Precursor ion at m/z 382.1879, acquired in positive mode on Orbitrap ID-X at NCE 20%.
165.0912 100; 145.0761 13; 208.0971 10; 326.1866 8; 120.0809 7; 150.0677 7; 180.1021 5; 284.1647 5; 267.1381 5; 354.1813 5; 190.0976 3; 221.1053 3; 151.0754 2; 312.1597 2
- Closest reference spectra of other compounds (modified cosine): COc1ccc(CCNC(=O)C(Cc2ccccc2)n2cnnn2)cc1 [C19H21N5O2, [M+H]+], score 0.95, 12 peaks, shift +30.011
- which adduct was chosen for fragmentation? [M+H]+
- Candidate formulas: C17H32FNO3S2 (-0.4 ppm), C14H29Cl2N7O (-1.2 ppm), C20H23N5O3 (+1.4 ppm); 32 CHNOPSFCl formulas within 5 ppm
- Composition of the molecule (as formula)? C20H23N5O3
- Which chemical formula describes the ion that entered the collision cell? C20H24N5O3+
- Structure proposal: n1nncn1C(Cc1ccccc1)C(=O)NCCc1ccc(OC)c(OC)c1
